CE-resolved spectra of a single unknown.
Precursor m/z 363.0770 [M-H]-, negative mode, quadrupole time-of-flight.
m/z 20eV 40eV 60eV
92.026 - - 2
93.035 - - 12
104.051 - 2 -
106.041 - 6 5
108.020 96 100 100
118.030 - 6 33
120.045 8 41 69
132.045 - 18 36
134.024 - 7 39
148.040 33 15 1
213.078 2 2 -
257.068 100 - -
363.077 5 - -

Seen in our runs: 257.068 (C12H9N4O3-) tops the low-energy scan, 108.020 (C4H2N3O-) tops the high-energy scan.
formula: C15H16N4O5S
smiles: CS(=O)(=O)CCn1ccc(NC(=O)Cn2c(=O)oc3ccccc32)n1
